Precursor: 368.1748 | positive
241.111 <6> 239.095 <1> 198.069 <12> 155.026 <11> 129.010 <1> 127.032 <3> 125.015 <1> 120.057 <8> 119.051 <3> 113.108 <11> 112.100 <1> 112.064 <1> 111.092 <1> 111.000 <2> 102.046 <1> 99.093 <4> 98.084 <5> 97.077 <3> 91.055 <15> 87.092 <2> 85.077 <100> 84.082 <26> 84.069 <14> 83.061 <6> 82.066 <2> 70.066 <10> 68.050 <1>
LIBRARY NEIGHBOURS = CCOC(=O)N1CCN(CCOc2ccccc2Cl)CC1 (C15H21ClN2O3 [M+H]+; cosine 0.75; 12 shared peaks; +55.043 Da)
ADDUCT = [M+H]+
CANDIDATE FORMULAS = C16H31ClNO4P (-1.1 ppm), C18H26ClN3O3 (+3.4 ppm), C14H24F3N5OS (+5.9 ppm); 58 CHNOPSFCl formulas within 10 ppm
FORMULA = C18H26ClN3O3
SMILES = C(CN1CCN(C(=O)NC2CCOCC2)CC1)Oc1ccccc1Cl
INSTRUMENT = Bruker timsTOF Pro 2
COLLISION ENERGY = 60 eV
